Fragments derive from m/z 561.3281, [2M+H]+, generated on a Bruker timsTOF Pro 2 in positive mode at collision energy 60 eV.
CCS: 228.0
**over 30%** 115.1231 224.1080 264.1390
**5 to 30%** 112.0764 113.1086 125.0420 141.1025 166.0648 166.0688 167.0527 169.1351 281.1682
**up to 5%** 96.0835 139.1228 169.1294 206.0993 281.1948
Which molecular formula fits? C15H21FN2O2. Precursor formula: C30H43F2N4O4+. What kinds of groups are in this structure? amide; secondary amine; benzene ring; piperazine; aryl fluoride. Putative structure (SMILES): CC1CN(C(=O)CCOc2ccc(F)cc2)CC(C)N1.
